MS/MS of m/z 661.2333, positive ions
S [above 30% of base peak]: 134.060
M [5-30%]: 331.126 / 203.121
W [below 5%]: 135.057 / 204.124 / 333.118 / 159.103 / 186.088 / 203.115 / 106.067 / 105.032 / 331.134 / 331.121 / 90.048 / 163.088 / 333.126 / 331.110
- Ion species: [2M+H]+
- Best-fit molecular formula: C18H19ClN2O2
- Any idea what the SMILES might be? NCc1ccc(C(=O)N2CCC(Oc3ccccc3Cl)C2)cc1
- MS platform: Bruker timsTOF Pro 2
- Energy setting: 60 eV
- CCS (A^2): 253.3
